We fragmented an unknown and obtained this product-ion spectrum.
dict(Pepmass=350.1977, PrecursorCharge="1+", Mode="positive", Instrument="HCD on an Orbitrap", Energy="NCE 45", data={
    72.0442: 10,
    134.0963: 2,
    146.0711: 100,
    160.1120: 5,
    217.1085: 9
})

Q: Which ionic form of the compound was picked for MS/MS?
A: [M+H]+
Q: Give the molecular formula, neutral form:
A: C20H23N5O
Q: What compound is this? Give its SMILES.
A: Cc1cnc2c(cnn2CC(=O)NCCN2CCc3ccccc3C2)c1
